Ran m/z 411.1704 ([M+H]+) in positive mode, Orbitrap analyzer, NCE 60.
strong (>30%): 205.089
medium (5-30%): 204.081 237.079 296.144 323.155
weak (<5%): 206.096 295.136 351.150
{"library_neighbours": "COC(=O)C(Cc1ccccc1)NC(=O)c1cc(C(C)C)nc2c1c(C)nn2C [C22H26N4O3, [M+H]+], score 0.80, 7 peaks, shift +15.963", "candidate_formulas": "C26H22N2O3 (+0.2 ppm), C19H28ClN4O2P (-1.7 ppm), C15H25ClF2N6O3 (-3.3 ppm), C11H20F6N8O2 (+4.3 ppm); 74 CHNOPSFCl formulas within 5 ppm", "formula": "C26H22N2O3", "fragments": "323.155 C23H19N2+; 205.089 C15H11N+; 204.081 C15H10N+", "rdbe": "17", "smiles": "COC(=O)C(Cc1ccccc1)NC(=O)c1cc(-c2ccccc2)nc2ccccc12"}
